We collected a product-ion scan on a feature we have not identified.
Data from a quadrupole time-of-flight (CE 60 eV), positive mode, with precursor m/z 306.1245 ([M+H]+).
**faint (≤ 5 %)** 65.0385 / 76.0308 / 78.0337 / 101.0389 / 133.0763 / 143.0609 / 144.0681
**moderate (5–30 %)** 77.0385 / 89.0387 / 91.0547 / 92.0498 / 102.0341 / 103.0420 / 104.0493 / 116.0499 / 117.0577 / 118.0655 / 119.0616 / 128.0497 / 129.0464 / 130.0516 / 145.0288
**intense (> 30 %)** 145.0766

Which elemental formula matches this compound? C18H15N3O2. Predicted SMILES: Cn1c(CNC(=O)c2cc3ccccc3o2)nc2ccccc21.
